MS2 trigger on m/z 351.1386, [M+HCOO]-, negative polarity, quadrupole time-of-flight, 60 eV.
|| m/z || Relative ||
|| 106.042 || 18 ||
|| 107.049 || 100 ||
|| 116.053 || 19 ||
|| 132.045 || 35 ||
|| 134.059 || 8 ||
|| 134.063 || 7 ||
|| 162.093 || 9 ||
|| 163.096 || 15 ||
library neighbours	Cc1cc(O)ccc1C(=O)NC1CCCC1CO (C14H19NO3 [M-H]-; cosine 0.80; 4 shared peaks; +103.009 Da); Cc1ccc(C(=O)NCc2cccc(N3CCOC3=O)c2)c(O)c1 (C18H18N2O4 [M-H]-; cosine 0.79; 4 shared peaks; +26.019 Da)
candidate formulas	C16H22N2O2S (+0.6 ppm), C24H18 (-1.5 ppm), C15H24ClFO3 (+1.9 ppm), C13H20F6O (-4.7 ppm), C13H21ClF2N4 (-6.2 ppm); 34 CHNOPSFCl formulas within 10 ppm
formula	C16H22N2O2S
fragments	132.045 C8H6NO-; 116.053 C5H10NS-; 107.049 C7H7O-
name	1-[(4R)-8-methyl-3,4-dihydro-2H-1-benzopyran-4-yl]-3-[(thiolan-2-yl)methyl]urea
smiles	Cc1cccc2c1OCCC2NC(=O)NCC1CCCS1
